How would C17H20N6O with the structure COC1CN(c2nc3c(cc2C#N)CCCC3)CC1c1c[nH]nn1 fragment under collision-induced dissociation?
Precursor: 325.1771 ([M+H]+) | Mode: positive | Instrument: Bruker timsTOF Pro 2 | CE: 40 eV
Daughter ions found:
80.0496 59 C5H6N+
186.1025 51 C11H12N3+
198.1028 47 C12H12N3+
224.1179 82 C14H14N3+
236.1190 59 C15H14N3+
238.1340 100 C15H16N3+
265.1447 43
CCS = 176.9
